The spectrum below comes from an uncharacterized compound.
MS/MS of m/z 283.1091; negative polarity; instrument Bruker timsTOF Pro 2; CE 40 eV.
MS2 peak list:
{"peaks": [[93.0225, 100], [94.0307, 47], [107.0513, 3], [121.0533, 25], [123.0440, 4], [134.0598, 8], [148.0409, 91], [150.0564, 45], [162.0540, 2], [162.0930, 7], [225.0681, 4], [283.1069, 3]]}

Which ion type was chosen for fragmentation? [M-H]-. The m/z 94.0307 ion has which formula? C5H4NO-. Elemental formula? C16H16N2O3. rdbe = 10. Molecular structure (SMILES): c1cc2c(cc1C)OC(C)CN2C(=O)c1cc[nH]c(=O)c1.
